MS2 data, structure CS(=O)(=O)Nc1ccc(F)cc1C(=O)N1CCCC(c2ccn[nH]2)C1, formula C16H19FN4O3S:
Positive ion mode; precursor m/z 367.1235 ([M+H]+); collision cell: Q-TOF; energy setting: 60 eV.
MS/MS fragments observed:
150.104|100; 137.028|91; 122.041|88 = C7H5FN+; 123.048|48; 152.119|35; 109.033|29;
165.048|21; 123.092|21
